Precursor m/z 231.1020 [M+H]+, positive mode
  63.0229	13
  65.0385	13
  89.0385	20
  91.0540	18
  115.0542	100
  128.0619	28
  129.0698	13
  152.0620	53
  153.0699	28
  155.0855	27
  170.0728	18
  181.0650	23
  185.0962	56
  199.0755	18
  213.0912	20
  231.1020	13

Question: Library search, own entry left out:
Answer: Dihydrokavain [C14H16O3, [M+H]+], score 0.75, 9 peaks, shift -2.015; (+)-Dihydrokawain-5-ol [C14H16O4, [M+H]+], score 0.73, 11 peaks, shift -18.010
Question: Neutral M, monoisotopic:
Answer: 230.0943
Question: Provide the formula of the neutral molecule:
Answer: C14H14O3
Question: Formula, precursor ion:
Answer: C14H15O3+
Question: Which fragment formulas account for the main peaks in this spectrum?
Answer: 213.0912 C14H13O2+, 185.0962 C13H13O+, 181.0650 C13H9O+, 155.0855 C12H11+, 153.0699 C12H9+, 152.0620 C12H8+, 128.0619 C10H8+, 115.0542 C9H7+
Question: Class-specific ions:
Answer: 91.0540 = benzyl/tropylium
Question: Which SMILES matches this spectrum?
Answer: COC1=CC(=O)OC(C=Cc2ccccc2)C1
Question: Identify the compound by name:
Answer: Kawain
Question: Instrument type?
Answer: Orbitrap ID-X, MSn scans merged into one pseudo-MS2
Question: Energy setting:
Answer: stepped or merged NCE 15/20/40/60
